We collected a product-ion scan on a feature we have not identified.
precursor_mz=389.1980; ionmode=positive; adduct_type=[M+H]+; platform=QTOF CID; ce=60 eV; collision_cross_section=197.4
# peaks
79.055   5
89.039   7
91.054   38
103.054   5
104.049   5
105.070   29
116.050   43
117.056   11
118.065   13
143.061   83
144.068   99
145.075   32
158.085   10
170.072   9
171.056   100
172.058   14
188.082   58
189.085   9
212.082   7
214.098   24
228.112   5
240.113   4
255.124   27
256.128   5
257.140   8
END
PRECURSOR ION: C23H25N4O2+
FRAGMENTS: 171.056 C10H7N2O+, 144.068 C9H8N2+, 143.061 C9H7N2+
FORMULA: C23H24N4O2
RDBE: 14
GROUPS: amide; benzene ring; pyrrolidine; imidazole
SMILES: O=C(NC1CCN(C(=O)CCc2ccccc2)C1)c1ccc(-n2ccnc2)cc1
